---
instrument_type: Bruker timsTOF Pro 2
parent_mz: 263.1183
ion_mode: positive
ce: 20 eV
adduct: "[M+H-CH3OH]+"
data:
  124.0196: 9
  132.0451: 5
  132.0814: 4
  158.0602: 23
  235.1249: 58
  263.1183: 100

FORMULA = C15H19FN2O3
FRAGMENTS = 235.1249 C13H16FN2O+, 124.0196 C6H3FNO+
SMILES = COC(=O)C1(N(C)C(=O)c2cncc(F)c2)CCCCC1
